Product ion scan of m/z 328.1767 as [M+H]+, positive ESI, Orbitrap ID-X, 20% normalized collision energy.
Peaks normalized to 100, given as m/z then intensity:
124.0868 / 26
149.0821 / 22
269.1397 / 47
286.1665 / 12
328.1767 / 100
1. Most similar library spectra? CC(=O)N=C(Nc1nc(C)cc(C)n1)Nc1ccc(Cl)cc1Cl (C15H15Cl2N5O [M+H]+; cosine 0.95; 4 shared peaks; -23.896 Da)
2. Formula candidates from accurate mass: C13H26FNO7 (+0.3 ppm), C17H21N5O2 (-0.3 ppm), C9H23ClFN9O (-1.2 ppm), C14H30FNO2S2 (-2.4 ppm), C12H24F3N5S (-3.1 ppm); 14 CHNOPSFCl formulas within 5 ppm
3. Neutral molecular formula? C17H21N5O2
4. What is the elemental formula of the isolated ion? C17H22N5O2+
5. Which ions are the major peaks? 269.1397 C15H17N4O+, 149.0821 C7H9N4+, 124.0868 C6H10N3+
6. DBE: 10
7. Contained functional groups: aniline nitrogen, guanidine, benzene ring, pyrimidine
8. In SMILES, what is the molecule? CCOc1ccc(NC(=NC(C)=O)Nc2nc(C)cc(C)n2)cc1
